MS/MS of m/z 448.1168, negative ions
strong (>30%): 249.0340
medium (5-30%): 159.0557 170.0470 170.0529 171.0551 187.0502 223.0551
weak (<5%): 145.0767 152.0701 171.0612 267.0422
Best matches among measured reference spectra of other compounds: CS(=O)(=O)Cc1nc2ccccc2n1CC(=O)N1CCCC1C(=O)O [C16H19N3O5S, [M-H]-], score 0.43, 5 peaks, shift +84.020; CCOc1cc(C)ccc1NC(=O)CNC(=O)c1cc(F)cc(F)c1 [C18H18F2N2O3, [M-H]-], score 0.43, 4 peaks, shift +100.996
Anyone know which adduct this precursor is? [M+HCOO]-
Molecular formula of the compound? C19H21N3O5S
Which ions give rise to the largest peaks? 249.0340 C11H9N2O3S-; 171.0551 C10H7N2O-; 159.0557 C9H7N2O-
Compute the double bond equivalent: 11
Structure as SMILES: CS(=O)(=O)Cc1nc2ccccc2n1CC(=O)N1CCOCC1c1ccco1
Chemical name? 1-[3-(furan-2-yl)morpholin-4-yl]-2-[2-(methanesulfonylmethyl)-1H-1,3-benzodiazol-1-yl]ethan-1-one
MS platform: Bruker timsTOF Pro 2
Collision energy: 40 eV
